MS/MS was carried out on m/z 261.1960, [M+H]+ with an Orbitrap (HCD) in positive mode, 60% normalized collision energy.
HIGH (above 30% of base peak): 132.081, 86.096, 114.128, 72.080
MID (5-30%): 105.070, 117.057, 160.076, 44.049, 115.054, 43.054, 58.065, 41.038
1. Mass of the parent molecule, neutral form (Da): 260.1889
2. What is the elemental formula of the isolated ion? C16H25N2O+
3. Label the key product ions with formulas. 160.076 C10H10NO+; 132.081 C9H10N+; 117.057 C8H7N+; 115.054 C9H7+; 114.128 C7H16N+; 105.070 C8H9+; 86.096 C5H12N+; 72.080 C4H10N+
4. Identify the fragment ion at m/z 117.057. C8H7N+
5. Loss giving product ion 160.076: C6H15N
6. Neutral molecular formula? C16H24N2O
7. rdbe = 6
8. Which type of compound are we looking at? Organoheterocyclic compounds > Indoles and derivatives > Indolines
9. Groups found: lactam; tertiary amine; benzene ring
10. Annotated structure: CCCN(CCC)CCc1cccc2c1CC(=O)N2
11. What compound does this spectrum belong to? ropinirole
